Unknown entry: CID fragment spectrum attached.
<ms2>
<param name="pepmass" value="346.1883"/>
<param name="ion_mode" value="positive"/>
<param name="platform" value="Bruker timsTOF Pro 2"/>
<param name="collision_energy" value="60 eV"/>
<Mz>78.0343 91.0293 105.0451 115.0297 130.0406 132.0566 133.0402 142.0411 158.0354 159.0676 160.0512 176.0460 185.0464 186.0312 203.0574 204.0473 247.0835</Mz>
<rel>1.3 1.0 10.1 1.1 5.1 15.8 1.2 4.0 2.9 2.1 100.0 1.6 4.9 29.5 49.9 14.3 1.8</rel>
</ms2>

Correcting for [M+H]+, the parent compound comes out at 346.1883 - 1.0073 = 345.1810 Da.
Neutral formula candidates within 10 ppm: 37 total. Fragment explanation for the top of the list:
C10H29ClN7O2P +0.4 ppm, 72%
C14H24FN5O4 -0.6 ppm, 92%
C17H23N5O3 +2.7 ppm, 94%
Tied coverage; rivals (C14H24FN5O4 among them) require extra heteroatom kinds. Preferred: C17H23N5O3, +2.7 ppm, RDBE 9.
Interpreting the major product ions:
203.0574 C9H7N4O2+, loss of C8H17NO
186.0312 C9H4N3O2+, loss of C8H20N2O
185.0464 C9H5N4O+, loss of C8H19NO2
160.0512 C8H6N3O+, loss of C9H18N2O2
142.0411 C8H4N3+, loss of C9H20N2O3
132.0566 C7H6N3+, loss of C10H18N2O3
130.0406 C7H4N3+, loss of C10H20N2O3
The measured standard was 2-hydroxy-5-methyl-N-[2-(2-methylpiperidin-1-yl)ethyl]-4-oxo-3H,4H-pyrido[2,3-d]pyrimidine-7-carboxamide (C17H23N5O3), SMILES Cc1cc(C(=O)NCCN2CCCCC2C)nc2nc(O)[nH]c(=O)c12.
